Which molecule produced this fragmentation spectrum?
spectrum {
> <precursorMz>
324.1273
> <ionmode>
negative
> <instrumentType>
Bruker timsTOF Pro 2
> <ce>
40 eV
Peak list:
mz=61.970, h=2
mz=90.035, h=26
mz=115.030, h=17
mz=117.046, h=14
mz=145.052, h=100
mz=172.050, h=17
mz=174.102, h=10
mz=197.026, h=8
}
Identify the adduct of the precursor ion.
[M-H]-
Best-fit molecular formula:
C17H16FN5O
Translate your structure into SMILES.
CC(CNC(=O)c1cncc(-n2ccnn2)c1)c1ccc(F)cc1
Name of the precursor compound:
N-[2-(4-fluorophenyl)propyl]-5-(1H-1,2,3-triazol-1-yl)pyridine-3-carboxamide
